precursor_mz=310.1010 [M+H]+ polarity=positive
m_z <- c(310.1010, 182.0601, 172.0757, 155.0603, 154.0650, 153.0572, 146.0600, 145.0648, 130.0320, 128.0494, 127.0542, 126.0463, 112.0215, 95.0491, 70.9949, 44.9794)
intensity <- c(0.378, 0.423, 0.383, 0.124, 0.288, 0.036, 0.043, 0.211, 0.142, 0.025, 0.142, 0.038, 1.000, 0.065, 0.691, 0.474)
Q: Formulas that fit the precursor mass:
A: C17H15N3OS (+0.5 ppm), C8H19Cl2F2N5O (+0.8 ppm), C6H15ClF3N7O2 (+3.0 ppm), C14H16FN3O2S (-3.2 ppm), C8H16ClN7O4 (-4.9 ppm); 23 CHNOPSFCl formulas within 5 ppm
Q: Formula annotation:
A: C17H15N3OS
Q: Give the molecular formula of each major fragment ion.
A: 182.0601 C12H8NO+, 154.0650 C11H8N+, 153.0572 C11H7N+, 112.0215 C5H6NS+
Q: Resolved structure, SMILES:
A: Cc1nc(CNC(=O)c2cncc(-c3ccccc3)c2)cs1
Q: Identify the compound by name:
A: N-[(2-methyl-1,3-thiazol-4-yl)methyl]-5-phenylpyridine-3-carboxamide
Q: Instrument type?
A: Orbitrap ID-X, MSn scans merged into one pseudo-MS2
Q: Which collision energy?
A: stepped or merged NCE 20/30/40/60
